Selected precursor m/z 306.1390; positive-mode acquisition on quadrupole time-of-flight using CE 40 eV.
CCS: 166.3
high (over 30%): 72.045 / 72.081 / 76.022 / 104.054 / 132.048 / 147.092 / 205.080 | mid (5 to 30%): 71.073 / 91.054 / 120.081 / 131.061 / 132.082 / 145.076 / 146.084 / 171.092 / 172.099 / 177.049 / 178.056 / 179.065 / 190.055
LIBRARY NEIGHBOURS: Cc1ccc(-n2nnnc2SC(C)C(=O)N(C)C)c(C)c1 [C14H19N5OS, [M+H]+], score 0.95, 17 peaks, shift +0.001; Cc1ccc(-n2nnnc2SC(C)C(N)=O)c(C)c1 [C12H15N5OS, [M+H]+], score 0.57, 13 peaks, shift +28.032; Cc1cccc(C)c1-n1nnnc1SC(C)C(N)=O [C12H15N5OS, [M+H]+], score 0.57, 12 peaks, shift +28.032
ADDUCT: [M+H]+
CANDIDATE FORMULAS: C11H20FN5O2S (-1.5 ppm), C14H19N5OS (+2.3 ppm), C12H21FN3O3P (+4.2 ppm), C8H19ClF3N7 (-8.3 ppm); 27 CHNOPSFCl formulas within 10 ppm
FORMULA: C14H19N5OS
SMILES: Cc1cccc(C)c1-n1nnnc1SC(C)C(=O)N(C)C
